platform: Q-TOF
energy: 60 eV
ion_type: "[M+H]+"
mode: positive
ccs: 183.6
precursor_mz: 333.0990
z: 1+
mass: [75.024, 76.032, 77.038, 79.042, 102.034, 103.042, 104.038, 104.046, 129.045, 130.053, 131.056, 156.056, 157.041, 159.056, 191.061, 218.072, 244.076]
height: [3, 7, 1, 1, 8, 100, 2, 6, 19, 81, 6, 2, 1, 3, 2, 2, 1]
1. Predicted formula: C18H12N4O3
2. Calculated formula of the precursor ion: C18H13N4O3+
3. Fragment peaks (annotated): 130.053 C8H6N2+; 129.045 C8H5N2+; 76.032 C6H4+
4. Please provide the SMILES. COC(=O)c1cccc(-c2noc(-c3ccnc4ccncc34)n2)c1
